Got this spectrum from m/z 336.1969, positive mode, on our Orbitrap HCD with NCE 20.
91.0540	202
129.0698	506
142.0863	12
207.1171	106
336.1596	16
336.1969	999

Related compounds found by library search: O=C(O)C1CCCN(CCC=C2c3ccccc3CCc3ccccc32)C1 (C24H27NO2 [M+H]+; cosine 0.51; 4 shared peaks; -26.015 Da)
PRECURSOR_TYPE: [M+H]+
Calc. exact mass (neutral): 335.1885
Formulas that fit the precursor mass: C16H31Cl2N3 (+0.4 ppm), C15H25N7S (+1.2 ppm), C14H27ClFN5O (+2.4 ppm), C22H25NO2 (+3.3 ppm); 13 CHNOPSFCl formulas within 5 ppm
What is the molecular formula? C22H25NO2
Structure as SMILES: O=C(O)C1CCCN(CCC=C(c2ccccc2)c2ccccc2)C1
